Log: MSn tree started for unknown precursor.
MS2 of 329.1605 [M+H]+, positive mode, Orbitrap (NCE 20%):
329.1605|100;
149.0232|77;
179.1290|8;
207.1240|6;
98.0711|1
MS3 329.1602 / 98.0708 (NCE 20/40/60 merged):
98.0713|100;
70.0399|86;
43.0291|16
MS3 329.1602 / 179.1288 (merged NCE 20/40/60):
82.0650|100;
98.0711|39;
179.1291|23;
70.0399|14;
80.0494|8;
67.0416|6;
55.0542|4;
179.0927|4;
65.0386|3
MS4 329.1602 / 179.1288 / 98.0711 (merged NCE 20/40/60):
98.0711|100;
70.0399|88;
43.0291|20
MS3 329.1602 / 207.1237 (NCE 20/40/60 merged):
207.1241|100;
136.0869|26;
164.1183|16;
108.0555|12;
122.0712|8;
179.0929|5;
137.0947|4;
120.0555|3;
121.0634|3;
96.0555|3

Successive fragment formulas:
C17H21N4O3+, minus C13H13NO3 gives C4H8N3+
C17H21N4O3+, minus C8H6O3 gives C9H15N4+, minus C5H7N gives C4H8N3+
C17H21N4O3+, minus C7H6O2 gives C10H15N4O+
Question: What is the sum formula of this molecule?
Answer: C17H20N4O3
Question: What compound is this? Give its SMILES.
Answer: CCn1cnnc1C1CCN(C(=O)c2ccc3c(c2)OCO3)CC1
